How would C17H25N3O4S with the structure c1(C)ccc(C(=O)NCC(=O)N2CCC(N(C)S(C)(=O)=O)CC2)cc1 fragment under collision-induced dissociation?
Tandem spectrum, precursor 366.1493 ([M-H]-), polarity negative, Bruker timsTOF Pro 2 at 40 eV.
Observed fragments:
tall | 108.0121 [C2H6NO2S-]
medium | 174.0546,130.0658 [C9H8N-],92.9887 [CH3NO2S-],78.9853 [CH3O2S-],63.9618 [O2S-]
short | 109.0091
CCS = 185.0
